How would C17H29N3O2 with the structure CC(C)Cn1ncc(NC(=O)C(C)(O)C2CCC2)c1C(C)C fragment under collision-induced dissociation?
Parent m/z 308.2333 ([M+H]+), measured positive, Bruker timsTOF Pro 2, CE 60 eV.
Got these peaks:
152.082:291 C7H10N3O+
110.035:999
109.076:64 C6H9N2+
109.065:37 C7H9O+
97.076:50
84.056:45
82.052:57
82.040:124
81.070:173 C6H9+
80.049:68 C5H6N+
79.054:102 C6H7+
77.039:42
CCS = 180.8
